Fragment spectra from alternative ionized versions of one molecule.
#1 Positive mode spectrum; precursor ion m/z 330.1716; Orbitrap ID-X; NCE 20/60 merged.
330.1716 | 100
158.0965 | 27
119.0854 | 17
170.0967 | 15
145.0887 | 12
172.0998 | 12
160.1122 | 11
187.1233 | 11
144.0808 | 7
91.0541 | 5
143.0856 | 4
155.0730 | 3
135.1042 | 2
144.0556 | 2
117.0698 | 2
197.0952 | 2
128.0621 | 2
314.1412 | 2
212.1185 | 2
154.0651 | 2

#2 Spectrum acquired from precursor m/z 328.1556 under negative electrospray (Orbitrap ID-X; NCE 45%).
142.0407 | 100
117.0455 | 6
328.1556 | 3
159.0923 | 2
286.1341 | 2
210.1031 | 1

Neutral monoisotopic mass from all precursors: 329.1643 from 330.1716 as [M+H]+; 329.1629 from 328.1556 as [M-H]-.
- Which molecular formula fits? C20H19N5
- Fragmentation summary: from the [M-H]- precursor, 117.0455 C7H5N2-
- Propose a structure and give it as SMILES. Cc1cc(C)c(Nc2ccnc(Nc3ccc(C#N)cc3)n2)c(C)c1
- Known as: Dapivirine
